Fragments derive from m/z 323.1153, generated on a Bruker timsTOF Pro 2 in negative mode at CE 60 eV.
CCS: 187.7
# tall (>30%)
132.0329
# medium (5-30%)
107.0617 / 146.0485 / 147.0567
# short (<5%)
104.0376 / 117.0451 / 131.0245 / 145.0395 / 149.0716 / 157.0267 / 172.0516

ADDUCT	[M-H]-
PRECURSOR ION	C17H15N4O3-
FORMULA	C17H16N4O3
RDBE	12
SMILES	CC(=O)Nc1cccc(NC(=O)c2ccc3c(c2)[nH]c(=O)n3C)c1
